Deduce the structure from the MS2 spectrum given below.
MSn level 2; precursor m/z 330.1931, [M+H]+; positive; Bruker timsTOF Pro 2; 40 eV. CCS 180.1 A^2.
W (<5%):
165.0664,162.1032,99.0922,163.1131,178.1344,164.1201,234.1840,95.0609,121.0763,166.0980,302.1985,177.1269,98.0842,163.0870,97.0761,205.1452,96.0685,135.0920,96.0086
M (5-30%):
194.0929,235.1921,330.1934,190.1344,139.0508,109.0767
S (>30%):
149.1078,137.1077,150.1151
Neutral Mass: 329.1852
Precursor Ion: C17H24N5O2+
Fragments: 235.1921 C13H23N4+; 194.0929 C9H12N3O2+; 150.1151 C9H14N2+; 149.1078 C9H13N2+; 137.1077 C8H13N2+
Formula: C17H23N5O2
Rdbe: 9
Groups: amide, tertiary amine, piperazine, imidazole
Smiles: c1(CN2CCN(C(=O)c3ccon3)CC2)c(C)nc2n1CCCC2
